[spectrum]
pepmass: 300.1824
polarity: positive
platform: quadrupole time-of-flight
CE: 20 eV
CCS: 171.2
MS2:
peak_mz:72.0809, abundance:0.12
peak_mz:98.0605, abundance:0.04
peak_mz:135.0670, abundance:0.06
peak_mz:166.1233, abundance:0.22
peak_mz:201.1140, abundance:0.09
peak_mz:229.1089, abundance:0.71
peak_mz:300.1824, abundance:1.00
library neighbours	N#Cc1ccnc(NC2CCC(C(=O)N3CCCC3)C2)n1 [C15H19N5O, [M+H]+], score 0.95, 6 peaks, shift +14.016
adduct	[M+H]+
formula	C16H21N5O
precursor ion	C16H22N5O+
neutral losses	C4H9N (pyrrolidine) to 229.1089
smiles	Cc1cc(C#N)nc(NC2CCC(C(=O)N3CCCC3)C2)n1
